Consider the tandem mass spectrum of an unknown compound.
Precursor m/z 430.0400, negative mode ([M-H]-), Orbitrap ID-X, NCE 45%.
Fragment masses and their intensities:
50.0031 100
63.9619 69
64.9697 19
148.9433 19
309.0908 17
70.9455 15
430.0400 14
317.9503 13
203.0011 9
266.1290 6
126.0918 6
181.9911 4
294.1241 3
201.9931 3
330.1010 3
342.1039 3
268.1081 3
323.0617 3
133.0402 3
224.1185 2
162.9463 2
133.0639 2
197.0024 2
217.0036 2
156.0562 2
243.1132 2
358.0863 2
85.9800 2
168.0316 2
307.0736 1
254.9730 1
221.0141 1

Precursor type [M-H]-; M(neutral) = 430.0400 + 1.0073 = 431.0473 Da.
Within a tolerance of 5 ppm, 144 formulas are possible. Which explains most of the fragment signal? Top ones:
C17H19Cl2N3O4S -0.1 ppm, 92%
C9H18F4N5O4PS2 -0.3 ppm, 79%
C16H19ClN3O5PS +0.3 ppm, 86%
C14H21ClF2N3O2PS2 +0.8 ppm, 80%
C12H16ClF2N5O6S -1.2 ppm, 78%
Best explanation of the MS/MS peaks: C17H19Cl2N3O4S (-0.1 ppm, RDBE 9).
Here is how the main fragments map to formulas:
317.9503 C10H6Cl2N3O3S-, loss of C7H12O
203.0011 C10H4ClN2O-, loss of C7H14ClNO3S
126.0918 C7H12NO-, loss of C10H6Cl2N2O3S
64.9697 HO2S-, loss of C17H17Cl2N3O2
63.9619 O2S-, loss of C17H18Cl2N3O2
Structural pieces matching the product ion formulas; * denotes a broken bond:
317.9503 *NS(=O)(=O)c1ccc(-n2ncc(Cl)c(Cl)c2=O)cc1
126.0918 *NC1CCC(CO)CC1
Hence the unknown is O=c1c(Cl)c(Cl)cnn1-c1ccc(S(=O)(=O)NC2CCC(CO)CC2)cc1, corresponding to C17H19Cl2N3O4S.
